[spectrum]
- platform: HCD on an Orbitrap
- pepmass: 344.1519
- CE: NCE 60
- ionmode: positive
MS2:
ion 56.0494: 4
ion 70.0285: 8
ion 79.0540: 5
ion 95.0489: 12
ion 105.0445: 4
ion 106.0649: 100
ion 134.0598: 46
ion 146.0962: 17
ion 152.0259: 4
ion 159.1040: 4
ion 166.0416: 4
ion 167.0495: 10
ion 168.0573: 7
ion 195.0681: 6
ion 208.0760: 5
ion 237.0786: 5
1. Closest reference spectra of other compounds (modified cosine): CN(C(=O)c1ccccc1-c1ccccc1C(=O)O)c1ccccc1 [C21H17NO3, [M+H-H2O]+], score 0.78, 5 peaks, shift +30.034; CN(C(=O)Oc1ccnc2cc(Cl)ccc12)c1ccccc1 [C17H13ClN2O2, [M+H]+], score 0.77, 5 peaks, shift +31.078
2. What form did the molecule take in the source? [M+H]+
3. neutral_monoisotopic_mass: 343.1451
4. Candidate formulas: C9H20ClF2N9O (-0.3 ppm), C18H22N3O2P (-1.0 ppm), C19H22ClN3O (-1.5 ppm), C14H22ClF4N3 (+2.3 ppm), C16H23ClFN3O2 (-4.8 ppm); 24 CHNOPSFCl formulas within 5 ppm
5. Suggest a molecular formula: C19H22ClN3O
6. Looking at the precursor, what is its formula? C19H23ClN3O+
7. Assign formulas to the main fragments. 237.0786 C12H14ClN2O+, 195.0681 C10H12ClN2+, 168.0573 C9H11ClN+, 146.0962 C10H12N+, 134.0598 C8H8NO+, 106.0649 C7H8N+, 79.0540 C6H7+, 70.0285 C3H4NO+
8. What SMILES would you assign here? Cc1ccc(N2CCN(C(=O)N(C)c3ccccc3)CC2)cc1Cl
